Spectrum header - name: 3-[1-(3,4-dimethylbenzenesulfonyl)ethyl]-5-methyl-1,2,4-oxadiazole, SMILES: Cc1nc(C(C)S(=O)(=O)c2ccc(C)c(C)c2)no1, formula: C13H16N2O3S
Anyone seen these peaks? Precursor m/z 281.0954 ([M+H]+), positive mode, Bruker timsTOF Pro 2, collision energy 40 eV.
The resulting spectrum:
**LARGE (> 30 %)** 91.055 [C7H7+]; 105.071 [C8H9+]; 107.086 [C8H11+]; 153.038 [C8H9OS+]
**MEDIUM (5–30 %)** 69.045 [C3H5N2+]; 79.054; 81.071; 97.012; 106.078 [C8H10+]; 109.065; 111.056 [C5H7N2O+]; 125.043 [C7H9S+]; 158.098; 159.094; 160.100
**SMALL (≤ 5 %)** 77.039 [C6H5+]
